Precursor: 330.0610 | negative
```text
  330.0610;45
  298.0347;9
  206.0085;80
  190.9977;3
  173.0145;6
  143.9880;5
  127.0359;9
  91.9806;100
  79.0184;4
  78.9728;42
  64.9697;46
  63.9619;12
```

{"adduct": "[M-H]-", "formula": "C14H15F2NO4S", "smiles": "COC(CNS(=O)(=O)Cc1cc(F)cc(F)c1)c1ccco1", "instrument": "Orbitrap ID-X", "collision_energy": "NCE 30"}
